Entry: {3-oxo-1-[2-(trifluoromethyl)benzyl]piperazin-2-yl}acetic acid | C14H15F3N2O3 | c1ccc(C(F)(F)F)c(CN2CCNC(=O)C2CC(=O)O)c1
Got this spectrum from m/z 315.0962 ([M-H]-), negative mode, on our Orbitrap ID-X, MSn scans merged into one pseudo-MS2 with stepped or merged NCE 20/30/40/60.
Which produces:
ABUNDANT (over 30%): [41.998,111.056,159.042]
LESS ABUNDANT (5 to 30%): [40.019,109.041,155.045,315.095]
LOW ABUNDANCE (up to 5%): [42.035,70.029,81.046]
